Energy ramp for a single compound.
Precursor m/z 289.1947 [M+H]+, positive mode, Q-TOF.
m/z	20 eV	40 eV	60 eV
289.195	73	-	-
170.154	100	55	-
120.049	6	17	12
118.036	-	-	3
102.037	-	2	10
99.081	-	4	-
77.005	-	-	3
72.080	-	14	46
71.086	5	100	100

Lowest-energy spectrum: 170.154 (C10H20NO+) on top. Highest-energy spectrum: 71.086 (C5H11+) on top.
Fragmentation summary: 170.154 C10H20NO+, 120.049 C4H10NOS+, 72.080 C4H10N+, 71.086 C5H11+. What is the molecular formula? C14H28N2O2S. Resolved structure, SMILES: CCC(C)(C)C(=O)NCC(C)(C)N1CCS(=O)CC1.
